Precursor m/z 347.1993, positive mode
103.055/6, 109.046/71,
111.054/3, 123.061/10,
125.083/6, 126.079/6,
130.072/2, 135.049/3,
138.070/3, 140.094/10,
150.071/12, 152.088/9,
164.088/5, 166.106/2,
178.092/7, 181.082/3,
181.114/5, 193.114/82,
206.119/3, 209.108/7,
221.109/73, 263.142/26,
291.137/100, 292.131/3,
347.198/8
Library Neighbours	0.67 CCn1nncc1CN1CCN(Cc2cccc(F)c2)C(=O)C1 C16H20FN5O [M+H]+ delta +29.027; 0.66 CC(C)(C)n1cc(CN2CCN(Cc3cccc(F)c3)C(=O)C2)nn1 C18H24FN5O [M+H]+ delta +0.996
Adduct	[M+H]+
Formula	C17H23FN6O
Precursor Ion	C17H24FN6O+
Fragments	291.137 C13H16FN6O+, 221.109 C12H14FN2O+, 193.114 C11H14FN2+
Smiles	CC(C)(C)n1nnnc1CN1CCN(Cc2cccc(F)c2)C(=O)C1
Name	4-[(1-tert-butyl-1H-1,2,3,4-tetrazol-5-yl)methyl]-1-[(3-fluorophenyl)methyl]piperazin-2-one
Instrument	Bruker timsTOF Pro 2
Collision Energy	stepped 20/40/60 eV
Ccs	191.8
